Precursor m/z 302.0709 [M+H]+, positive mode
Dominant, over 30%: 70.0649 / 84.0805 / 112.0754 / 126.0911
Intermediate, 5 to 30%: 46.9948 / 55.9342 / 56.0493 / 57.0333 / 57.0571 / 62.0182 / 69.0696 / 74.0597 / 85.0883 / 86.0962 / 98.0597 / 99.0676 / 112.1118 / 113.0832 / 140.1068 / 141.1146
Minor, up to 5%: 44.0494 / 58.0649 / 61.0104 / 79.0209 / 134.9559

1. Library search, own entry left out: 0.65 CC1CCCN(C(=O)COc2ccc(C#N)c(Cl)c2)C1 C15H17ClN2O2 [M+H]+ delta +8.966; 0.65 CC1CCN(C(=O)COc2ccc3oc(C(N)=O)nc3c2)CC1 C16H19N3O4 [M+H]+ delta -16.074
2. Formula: C14H17Cl2NO2
3. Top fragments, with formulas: 141.1146 C8H15NO+; 126.0911 C7H12NO+; 112.0754 C6H10NO+; 84.0805 C5H10N+; 70.0649 C4H8N+
4. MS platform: Orbitrap ID-X
5. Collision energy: 60% (normalized)
